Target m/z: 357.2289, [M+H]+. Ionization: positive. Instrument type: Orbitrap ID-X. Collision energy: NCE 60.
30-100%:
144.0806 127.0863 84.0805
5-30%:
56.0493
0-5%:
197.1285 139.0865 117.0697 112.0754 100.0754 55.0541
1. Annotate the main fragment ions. 144.0806 C10H10N+; 127.0863 C6H11N2O+; 84.0805 C5H10N+; 56.0493 C3H6N+
2. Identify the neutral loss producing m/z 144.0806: C10H19N3O2
3. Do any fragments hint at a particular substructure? 100.0754 = methylene-morpholinium
4. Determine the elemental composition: C20H28N4O2
5. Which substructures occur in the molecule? tertiary amine, urea, benzene ring, indole, morpholine, pyrrolidine
6. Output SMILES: O=C(NCCc1c[nH]c2ccccc12)N1CCCC1CN1CCOCC1
